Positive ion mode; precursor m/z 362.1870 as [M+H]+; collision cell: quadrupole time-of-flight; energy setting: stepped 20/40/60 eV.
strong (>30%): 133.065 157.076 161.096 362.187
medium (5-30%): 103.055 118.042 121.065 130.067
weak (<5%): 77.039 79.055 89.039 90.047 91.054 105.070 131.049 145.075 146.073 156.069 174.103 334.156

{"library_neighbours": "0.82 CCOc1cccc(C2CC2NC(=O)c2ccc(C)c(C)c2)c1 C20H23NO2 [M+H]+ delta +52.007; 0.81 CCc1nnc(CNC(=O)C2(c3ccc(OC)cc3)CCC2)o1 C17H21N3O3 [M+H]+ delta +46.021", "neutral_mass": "361.1790", "candidate_formulas": "C16H28ClF4NO (+0.5 ppm), C22H23N3O2 (+1.9 ppm), C27H23N (-9.2 ppm); 59 CHNOPSFCl formulas within 10 ppm", "formula": "C22H23N3O2", "fragments": "161.096 C11H13O+; 157.076 C10H9N2+; 133.065 C9H9O+", "diagnostic_ions": "77.039 = phenyl", "smiles": "COc1ccc(C2(C(=O)NCc3nccn3-c3ccccc3)CCC2)cc1"}
